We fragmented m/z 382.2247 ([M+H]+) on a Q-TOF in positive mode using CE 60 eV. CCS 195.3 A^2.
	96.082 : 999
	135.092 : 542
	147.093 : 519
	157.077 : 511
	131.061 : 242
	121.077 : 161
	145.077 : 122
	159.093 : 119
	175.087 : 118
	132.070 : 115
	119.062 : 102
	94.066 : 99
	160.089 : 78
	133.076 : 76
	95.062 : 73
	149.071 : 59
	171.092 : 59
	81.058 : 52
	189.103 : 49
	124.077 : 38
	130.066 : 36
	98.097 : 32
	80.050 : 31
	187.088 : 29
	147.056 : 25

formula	C21H27N5O2
fragments	147.093 C9H11N2+, 135.092 C8H11N2+, 96.082 C6H10N+
smiles	C1(C)CC(=O)Nc2ccccc2N1C(=O)CN1CCC(n2cc(C)cn2)CC1
